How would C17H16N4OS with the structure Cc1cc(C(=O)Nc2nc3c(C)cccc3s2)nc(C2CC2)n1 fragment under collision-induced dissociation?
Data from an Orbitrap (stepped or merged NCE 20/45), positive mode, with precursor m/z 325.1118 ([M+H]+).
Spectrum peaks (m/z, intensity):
[
[325.1114,100] = C17H17N4OS+
[133.0759,66] = C8H9N2+
[135.0916,28] = C8H11N2+
[68.0494,6]
[191.0275,5] = C9H7N2OS+
[92.0494,3]
[151.0865,2]
]
